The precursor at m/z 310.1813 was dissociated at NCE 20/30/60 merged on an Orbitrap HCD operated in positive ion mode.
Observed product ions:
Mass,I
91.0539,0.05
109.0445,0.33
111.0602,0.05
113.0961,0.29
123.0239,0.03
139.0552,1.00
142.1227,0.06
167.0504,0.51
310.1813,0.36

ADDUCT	[M+H]+
FORMULA	C17H24FNO3
DIAGNOSTIC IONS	109.0445 = fluorobenzyl; 91.0539 = benzyl/tropylium
GROUPS	ester; methoxy; tertiary amine; benzene ring; aryl fluoride
SMILES	COC(=O)C(c1ccc(F)cc1)N(C)CCC1CCOCC1
